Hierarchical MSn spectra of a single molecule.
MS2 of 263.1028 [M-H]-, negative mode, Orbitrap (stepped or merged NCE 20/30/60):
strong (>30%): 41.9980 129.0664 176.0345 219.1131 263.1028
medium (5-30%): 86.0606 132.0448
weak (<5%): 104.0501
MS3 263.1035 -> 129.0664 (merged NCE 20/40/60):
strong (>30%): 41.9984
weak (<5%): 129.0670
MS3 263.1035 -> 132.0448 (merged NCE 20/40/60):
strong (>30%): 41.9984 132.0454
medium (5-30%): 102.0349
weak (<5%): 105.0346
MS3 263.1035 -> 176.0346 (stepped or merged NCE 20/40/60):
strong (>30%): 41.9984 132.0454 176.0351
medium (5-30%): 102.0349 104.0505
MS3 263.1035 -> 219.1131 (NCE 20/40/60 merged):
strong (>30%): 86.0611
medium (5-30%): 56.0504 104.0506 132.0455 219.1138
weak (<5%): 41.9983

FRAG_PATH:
C13H15N2O4- -(C8H6O2)-> C5H9N2O2-
C13H15N2O4- -(C5H9NO3)-> C8H6NO-
C13H15N2O4- -(C4H9NO)-> C9H6NO3-
C13H15N2O4- -(CO2)-> C12H15N2O2-
Determine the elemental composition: C13H16N2O4
Structure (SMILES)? O=C(O)c1cccc(CNC(=O)N2CCOCC2)c1
